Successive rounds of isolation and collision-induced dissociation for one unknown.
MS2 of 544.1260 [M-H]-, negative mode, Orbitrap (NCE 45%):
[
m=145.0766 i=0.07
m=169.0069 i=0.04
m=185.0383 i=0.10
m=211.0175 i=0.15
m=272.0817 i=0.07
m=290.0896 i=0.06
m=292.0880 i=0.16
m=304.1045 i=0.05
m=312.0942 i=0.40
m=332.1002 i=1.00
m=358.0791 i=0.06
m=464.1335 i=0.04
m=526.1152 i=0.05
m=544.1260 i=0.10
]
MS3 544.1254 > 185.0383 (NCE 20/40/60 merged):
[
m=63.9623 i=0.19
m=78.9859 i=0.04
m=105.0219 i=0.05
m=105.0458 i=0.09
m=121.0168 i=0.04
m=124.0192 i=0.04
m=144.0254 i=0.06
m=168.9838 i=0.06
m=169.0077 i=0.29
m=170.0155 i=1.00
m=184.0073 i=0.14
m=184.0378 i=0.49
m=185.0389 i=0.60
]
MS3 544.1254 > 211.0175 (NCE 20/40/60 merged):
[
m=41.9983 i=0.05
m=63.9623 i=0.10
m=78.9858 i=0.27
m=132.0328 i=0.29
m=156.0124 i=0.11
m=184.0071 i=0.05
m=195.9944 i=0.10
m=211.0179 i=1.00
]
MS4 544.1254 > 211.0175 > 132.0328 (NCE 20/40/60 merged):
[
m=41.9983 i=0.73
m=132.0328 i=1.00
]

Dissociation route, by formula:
C25H21F3N5O4S- -(C17H14F3N3O)-> C8H7N2O3S- -(CH3O2S)-> C7H4N2O-
FORMULA: C25H22F3N5O4S
SMILES: Cc1c(-c2ccnn2C)cc(C(=O)NCc2ccc(S(C)(=O)=O)cn2)c(=O)n1-c1cccc(C(F)(F)F)c1
